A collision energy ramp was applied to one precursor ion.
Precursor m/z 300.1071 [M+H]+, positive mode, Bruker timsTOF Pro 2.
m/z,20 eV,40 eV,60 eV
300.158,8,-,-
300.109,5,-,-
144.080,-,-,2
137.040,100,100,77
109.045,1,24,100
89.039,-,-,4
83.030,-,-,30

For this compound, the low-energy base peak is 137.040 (C8H6FO+) and the high-energy base peak is 109.045 (C7H6F+).
{"fragments": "137.040 C8H6FO+, 109.045 C7H6F+", "formula": "C14H18FNO3S", "smiles": "Cc1ccc(C(=O)N2CCS(=O)(=O)C(C)(C)C2)c(F)c1"}
